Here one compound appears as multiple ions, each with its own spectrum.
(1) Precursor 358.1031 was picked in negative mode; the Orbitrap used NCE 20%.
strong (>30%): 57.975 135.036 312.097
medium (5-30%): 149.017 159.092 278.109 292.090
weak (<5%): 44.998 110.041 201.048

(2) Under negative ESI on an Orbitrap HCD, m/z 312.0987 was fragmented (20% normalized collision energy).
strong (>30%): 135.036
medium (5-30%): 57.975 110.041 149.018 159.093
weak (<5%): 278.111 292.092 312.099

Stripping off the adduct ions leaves 313.1049 from 358.1031 as [M+HCOO]-; 313.1060 from 312.0987 as [M-H]-.
What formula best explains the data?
C17H16FN3S
Identify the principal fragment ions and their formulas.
from the [M+HCOO]- precursor, 312.097 C17H15FN3S-, 292.090 C17H14N3S-, 110.041 C6H5FN-, 57.975 CNS-
Connectivity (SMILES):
Fc1ccccc1NC(=S)NCCc1c[nH]c2ccccc12
Which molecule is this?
1-(2-fluorophenyl)-3-[2-(1H-indol-3-yl)ethyl]thiourea
